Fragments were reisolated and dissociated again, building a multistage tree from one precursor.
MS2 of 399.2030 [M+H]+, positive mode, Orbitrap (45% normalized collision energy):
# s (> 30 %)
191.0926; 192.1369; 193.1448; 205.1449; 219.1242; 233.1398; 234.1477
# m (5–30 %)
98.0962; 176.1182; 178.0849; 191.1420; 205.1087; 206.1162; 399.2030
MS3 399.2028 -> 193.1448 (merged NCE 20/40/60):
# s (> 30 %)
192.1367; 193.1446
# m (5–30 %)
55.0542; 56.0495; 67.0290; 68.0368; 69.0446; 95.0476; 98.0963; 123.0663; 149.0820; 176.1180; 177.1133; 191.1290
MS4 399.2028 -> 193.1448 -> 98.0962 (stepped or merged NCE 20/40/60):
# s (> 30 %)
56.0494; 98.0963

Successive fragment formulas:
C21H27N4O4+ -(C11H10O4)-> C10H17N4+ -(C4H5N3)-> C6H12N+
1. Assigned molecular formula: C21H26N4O4
2. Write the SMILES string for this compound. COc1cc(C(C)=O)ccc1OCC(=O)Nc1cc(N2CCC(C)CC2)ncn1
